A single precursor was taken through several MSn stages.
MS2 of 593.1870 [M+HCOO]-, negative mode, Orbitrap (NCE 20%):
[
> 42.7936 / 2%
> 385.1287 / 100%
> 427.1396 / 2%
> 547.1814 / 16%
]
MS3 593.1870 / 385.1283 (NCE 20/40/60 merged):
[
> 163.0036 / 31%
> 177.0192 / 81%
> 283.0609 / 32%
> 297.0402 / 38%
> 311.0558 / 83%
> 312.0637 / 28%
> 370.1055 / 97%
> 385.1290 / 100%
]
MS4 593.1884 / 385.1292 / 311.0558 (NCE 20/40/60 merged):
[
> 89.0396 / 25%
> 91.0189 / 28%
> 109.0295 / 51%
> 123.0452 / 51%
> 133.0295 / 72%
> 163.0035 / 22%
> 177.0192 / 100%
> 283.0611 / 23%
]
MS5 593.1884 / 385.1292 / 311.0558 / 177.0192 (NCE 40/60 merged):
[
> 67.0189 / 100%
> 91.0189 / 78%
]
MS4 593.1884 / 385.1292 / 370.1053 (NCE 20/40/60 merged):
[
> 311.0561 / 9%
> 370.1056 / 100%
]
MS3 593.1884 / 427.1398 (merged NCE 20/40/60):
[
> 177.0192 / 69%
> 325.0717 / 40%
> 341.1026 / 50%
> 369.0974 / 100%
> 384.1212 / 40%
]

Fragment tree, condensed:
C28H33O14-, minus C7H12O7 gives C21H21O7-, minus C4H10O gives C17H11O6-
C28H33O14-, minus C7H12O7 gives C21H21O7-, minus CH3 gives C20H18O7-
C28H33O14-, minus C5H10O6 gives C23H23O8-
Elemental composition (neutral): C27H32O12
Molecular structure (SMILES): COc1ccc(-c2oc3c(CCC(C)(C)O)c(OC4OC(CO)C(O)C(O)C4O)cc(O)c3c(=O)c2O)cc1
Which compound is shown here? Maohuoside A
